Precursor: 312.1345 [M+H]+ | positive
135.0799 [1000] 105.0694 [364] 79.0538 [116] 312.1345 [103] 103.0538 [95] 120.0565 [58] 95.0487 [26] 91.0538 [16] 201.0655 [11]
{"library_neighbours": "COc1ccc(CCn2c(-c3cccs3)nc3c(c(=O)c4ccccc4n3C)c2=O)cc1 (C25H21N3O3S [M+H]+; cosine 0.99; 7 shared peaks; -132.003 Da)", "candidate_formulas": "C8H19FN7O3P (+0.4 ppm), C17H17N3O3 (+0.7 ppm), C14H21ClF3NO (+2.7 ppm), C9H21N5O5S (+2.8 ppm), C11H18N7O2P (+4.1 ppm); 18 CHNOPSFCl formulas within 5 ppm", "formula": "C17H17N3O3", "fragments": "135.0799 C9H11O+; 105.0694 C8H9+; 103.0538 C8H7+; 79.0538 C6H7+", "groups": "methoxy; benzene ring; pyridine", "smiles": "COc1ccc(CCn2cc(-c3nc(C)no3)ccc2=O)cc1", "instrument": "Orbitrap ID-X", "collision_energy": "stepped or merged NCE 15/20/60"}
